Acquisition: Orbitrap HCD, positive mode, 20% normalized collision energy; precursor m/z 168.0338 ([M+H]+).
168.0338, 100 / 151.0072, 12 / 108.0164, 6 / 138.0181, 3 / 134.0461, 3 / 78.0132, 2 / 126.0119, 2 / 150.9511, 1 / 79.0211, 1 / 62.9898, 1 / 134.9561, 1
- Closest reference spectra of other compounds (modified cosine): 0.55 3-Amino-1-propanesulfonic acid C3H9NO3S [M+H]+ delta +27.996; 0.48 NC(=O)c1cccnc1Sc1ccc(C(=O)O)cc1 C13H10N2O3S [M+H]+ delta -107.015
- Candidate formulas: C5H5N5S (-0.3 ppm), C6H11Cl2N (-2.0 ppm), C4H7ClFN3O (+2.1 ppm)
- Give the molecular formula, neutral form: C5H5N5S
- Precursor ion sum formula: C5H6N5S+
- Label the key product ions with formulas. 151.0072 C5H3N4S+
- Neutral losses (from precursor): H3N (ammonia) to 151.0072
- SMILES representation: Nc1nc(S)c2[nH]cnc2n1
- Give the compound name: 6-Thioguanine
- Which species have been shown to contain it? Paris polyphylla
